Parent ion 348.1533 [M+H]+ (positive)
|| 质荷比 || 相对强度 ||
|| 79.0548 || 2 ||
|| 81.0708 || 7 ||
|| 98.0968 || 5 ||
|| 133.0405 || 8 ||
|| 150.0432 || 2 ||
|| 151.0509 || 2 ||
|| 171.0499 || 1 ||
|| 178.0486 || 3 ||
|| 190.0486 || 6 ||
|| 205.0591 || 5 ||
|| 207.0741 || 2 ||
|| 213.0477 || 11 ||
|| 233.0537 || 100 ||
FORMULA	C15H20F3N3O3
GROUPS	alcohol, urea, pyridine, trifluoromethyl
SMILES	O=C(NCc1ccnc(OCC(F)(F)F)c1)NCC1CCC(O)C1
NAME	3-[(3-hydroxycyclopentyl)methyl]-1-{[2-(2,2,2-trifluoroethoxy)pyridin-4-yl]methyl}urea
INSTRUMENT	Bruker timsTOF Pro 2
COLLISION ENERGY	40 eV
CCS	177.4
